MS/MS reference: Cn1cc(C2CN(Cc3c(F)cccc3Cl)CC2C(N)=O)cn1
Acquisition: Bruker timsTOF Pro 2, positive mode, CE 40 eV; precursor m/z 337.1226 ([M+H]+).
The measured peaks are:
95.061:8 121.077:5 143.006:100[C7H5ClF+] 148.088:3 149.072:5[C8H9N2O+] 172.033:2[C8H8ClFN+] 266.087:8[C13H14ClFN3+] 292.101:2[C15H16ClFN3+] 320.097:3[C16H16ClFN3O+]
CCS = 175.1
